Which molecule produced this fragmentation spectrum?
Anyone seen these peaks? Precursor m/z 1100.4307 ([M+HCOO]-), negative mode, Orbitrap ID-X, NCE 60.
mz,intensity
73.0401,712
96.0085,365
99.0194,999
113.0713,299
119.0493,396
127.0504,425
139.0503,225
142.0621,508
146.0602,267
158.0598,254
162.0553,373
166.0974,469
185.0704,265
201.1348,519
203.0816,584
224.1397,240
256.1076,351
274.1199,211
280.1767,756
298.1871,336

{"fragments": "201.1348 C8H17N4O2-, 99.0194 C3H3N2O2-, 73.0401 C2H5N2O-", "formula": "C46H65N13O12S2", "smiles": "NCCCCC(NC(=O)C1CCCN1C(=O)C1CSSCC(N)C(=O)NC(Cc2ccc(O)cc2)C(=O)NC(Cc2ccccc2)C(=O)NC(CCC(N)=O)C(=O)NC(CC(N)=O)C(=O)N1)C(=O)NCC(N)=O", "name": "Lypressin"}
